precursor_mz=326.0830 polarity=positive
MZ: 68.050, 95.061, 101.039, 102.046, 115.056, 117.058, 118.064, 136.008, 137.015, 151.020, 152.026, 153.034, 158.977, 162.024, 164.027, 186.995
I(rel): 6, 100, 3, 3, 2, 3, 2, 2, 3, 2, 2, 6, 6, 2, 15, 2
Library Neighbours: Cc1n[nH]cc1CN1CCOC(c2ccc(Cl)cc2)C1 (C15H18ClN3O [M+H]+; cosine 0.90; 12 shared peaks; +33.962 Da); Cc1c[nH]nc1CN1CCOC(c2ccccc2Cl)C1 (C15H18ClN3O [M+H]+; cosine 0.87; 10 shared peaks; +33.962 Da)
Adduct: [M+H]+
Neutral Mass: 325.0749
Formula: C15H17Cl2N3O
Fragments: 164.027 C9H7ClN+, 158.977 C7H5Cl2+, 95.061 C5H7N2+, 68.050 C4H6N+
Smiles: Cc1c[nH]nc1CN1CCOC(c2ccc(Cl)c(Cl)c2)C1
Instrument: Bruker timsTOF Pro 2
Collision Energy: 60 eV
Ccs: 180.0
